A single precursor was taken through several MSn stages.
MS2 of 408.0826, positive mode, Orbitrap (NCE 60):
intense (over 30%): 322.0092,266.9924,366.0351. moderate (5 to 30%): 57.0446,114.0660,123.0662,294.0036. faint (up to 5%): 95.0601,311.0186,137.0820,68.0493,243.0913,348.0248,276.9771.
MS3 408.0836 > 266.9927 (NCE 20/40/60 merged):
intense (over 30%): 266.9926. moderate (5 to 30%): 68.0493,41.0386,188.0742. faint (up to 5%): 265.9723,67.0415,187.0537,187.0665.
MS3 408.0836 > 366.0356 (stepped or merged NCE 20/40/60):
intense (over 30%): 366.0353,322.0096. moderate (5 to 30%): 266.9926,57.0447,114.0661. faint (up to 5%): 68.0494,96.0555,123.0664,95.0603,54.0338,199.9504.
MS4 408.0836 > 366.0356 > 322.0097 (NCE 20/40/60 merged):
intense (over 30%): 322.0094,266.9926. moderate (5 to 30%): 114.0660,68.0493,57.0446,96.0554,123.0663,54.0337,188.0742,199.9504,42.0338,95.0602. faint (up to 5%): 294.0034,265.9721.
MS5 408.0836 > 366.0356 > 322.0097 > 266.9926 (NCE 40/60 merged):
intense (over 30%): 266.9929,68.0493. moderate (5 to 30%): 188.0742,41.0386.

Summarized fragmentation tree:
C17H20BrFN5O+ -(C6H11N3O)-> C11H9BrFN2+
C17H20BrFN5O+ -(C3H6)-> C14H14BrFN5O+ -(C2H4O)-> C12H10BrFN5+ -(CHN3)-> C11H9BrFN2+
Ionization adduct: [M+H]+. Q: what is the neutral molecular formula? C17H19BrFN5O. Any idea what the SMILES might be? C(O)Cn1cc(-c2nc(C)nn2C(C)C)nc1-c1ccc(Br)cc1F.
